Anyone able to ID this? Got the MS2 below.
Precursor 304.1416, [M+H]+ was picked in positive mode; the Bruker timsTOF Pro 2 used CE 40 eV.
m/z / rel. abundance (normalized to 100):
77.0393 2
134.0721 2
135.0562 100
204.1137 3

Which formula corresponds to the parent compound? C14H17N5O3. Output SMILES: n1c(C(=O)NC2COCC2Oc2cn[nH]c2)cc2n1CCC2.
